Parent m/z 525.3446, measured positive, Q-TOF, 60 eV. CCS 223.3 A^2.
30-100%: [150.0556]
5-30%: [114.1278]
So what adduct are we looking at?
[2M+H]+
Formula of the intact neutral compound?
C15H22N2O2
Composition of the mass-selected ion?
C30H45N4O4+
Which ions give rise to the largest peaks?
150.0556 C8H8NO2+; 114.1278 C7H16N+
Anyone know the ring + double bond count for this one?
6
What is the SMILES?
Cc1cc(C)c(C(=O)N2CCCCCCC2)c(=O)[nH]1
Molecule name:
3-(azocane-1-carbonyl)-4,6-dimethyl-1,2-dihydropyridin-2-one
